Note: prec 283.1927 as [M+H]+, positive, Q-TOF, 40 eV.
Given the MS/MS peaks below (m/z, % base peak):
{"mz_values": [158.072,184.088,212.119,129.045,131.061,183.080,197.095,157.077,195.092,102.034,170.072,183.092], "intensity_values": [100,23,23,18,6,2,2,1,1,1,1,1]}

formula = C17H22N4
smiles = c1ccc2nc(N3CCC(N4CCCC4)CC3)cnc2c1
name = 2-[4-(pyrrolidin-1-yl)piperidin-1-yl]quinoxaline
